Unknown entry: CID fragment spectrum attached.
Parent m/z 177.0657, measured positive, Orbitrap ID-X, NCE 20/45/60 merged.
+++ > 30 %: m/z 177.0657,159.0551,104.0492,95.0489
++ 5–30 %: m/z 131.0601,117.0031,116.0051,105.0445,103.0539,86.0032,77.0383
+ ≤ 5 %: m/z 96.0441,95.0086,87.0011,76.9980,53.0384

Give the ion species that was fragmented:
[M+H]+
What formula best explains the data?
C9H8N2O2
Deduced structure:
Cc1ccc2[nH]nc(C(=O)O)c2c1
